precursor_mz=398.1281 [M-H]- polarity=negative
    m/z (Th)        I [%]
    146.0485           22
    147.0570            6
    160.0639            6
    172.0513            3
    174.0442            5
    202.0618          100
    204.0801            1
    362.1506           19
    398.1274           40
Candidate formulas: C21H22ClN3O3 (+1.0 ppm), C16H23Cl2N7O (+3.2 ppm), C15H23F2NO9 (+3.2 ppm); 135 CHNOPSFCl formulas within 10 ppm. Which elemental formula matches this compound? C21H22ClN3O3. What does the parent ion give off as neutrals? ClH (hydrogen chloride) to 362.1506. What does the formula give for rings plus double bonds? 12. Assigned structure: Cn1c(=O)[nH]c2ccc(C(=O)NCC3(c4ccccc4Cl)CCOCC3)cc21. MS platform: Bruker timsTOF Pro 2. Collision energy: 40 eV. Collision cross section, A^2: 201.8.
